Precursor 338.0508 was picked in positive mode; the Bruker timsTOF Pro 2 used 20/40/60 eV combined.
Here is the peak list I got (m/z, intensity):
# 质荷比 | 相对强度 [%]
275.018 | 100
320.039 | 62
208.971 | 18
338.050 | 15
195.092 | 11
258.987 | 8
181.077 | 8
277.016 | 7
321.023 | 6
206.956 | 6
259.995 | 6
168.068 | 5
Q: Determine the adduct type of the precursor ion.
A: [M+H]+
Q: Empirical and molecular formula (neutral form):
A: C14H16BrN3O2
Q: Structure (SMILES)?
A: N#Cc1ccc(N2CCCC(O)(CC(N)=O)C2)c(Br)c1
